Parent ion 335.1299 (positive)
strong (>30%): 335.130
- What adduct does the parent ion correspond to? [M+H]+
- Empirical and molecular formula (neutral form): C19H15FN4O
- MS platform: Orbitrap ID-X
- Collision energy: 20% (normalized)
